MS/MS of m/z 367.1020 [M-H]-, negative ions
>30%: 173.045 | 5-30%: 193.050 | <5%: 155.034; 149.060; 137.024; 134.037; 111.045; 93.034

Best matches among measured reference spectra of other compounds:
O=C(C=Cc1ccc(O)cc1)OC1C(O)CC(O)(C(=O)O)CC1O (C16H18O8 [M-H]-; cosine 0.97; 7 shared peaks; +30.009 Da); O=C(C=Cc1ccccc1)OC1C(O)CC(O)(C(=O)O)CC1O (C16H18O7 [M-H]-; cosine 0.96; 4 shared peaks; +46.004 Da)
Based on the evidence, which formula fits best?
C17H20O9
Degrees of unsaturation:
8
NPClassifier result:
Shikimates and Phenylpropanoids; Phenylpropanoids (C6-C3); Cinnamic acids and derivatives
Contained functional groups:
carboxylic acid, ester, phenol, alcohol, methoxy, benzene ring
Which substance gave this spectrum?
4-Feruloylquinic acid
What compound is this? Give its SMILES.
COc1cc(C=CC(=O)OC2C(O)CC(O)(C(=O)O)CC2O)ccc1O
Instrument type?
Orbitrap ID-X
Energy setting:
30% (normalized)
